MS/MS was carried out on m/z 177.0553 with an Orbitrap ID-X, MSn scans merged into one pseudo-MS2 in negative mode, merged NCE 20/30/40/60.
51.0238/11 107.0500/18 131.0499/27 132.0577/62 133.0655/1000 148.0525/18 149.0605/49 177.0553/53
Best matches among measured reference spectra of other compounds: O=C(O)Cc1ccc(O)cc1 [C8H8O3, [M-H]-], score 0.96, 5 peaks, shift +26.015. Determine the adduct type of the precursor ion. [M-H]-. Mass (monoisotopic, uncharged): 178.0630. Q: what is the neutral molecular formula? C10H10O3. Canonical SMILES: Cc1cccc2c1OC(C(=O)O)C2.
